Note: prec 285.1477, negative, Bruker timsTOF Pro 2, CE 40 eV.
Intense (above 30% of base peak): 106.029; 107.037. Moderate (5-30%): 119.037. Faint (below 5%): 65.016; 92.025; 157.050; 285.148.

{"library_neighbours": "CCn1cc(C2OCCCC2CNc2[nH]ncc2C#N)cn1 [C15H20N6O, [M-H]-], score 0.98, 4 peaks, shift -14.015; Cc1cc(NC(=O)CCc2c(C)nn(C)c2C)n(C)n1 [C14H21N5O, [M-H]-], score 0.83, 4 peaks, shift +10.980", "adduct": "[M-H]-", "formula": "C14H18N6O", "fragments": "119.037 C5H3N4-; 107.037 C4H3N4-; 106.029 C6H4NO-", "groups": "nitrile; pyrazole", "smiles": "CCn1cc(C2OCCC2CNc2[nH]ncc2C#N)cn1"}
